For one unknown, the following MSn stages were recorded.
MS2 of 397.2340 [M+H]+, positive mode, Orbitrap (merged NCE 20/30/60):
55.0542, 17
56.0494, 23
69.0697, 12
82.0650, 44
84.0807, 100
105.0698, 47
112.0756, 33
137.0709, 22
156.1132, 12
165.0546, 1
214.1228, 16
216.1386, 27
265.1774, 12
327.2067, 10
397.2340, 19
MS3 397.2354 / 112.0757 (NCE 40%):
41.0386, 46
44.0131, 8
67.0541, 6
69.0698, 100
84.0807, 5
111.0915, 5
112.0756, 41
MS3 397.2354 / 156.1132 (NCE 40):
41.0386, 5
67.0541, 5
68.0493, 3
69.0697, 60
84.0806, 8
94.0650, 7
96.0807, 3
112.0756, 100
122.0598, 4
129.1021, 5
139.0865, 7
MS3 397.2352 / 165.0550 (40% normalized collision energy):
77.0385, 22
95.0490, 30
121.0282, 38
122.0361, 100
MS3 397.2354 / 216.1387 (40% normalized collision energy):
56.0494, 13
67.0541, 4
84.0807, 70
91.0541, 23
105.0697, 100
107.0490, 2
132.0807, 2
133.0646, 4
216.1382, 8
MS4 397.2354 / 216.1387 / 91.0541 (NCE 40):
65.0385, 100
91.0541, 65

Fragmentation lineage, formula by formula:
C21H29N6O2+, minus C15H19N5O gives C6H10NO+
C21H29N6O2+, minus C7H11N5O gives C14H18NO+, minus C7H11NO gives C7H7+
Give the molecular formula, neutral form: C21H28N6O2
Deduced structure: n1nnc2n1CCC(C(=O)NC1CCN(C(=O)CCc3ccccc3)CC1)CC2
Give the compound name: N-[1-(3-phenylpropanoyl)piperidin-4-yl]-5H,6H,7H,8H,9H-[1,2,3,4]tetrazolo[1,5-a]azepine-7-carboxamide
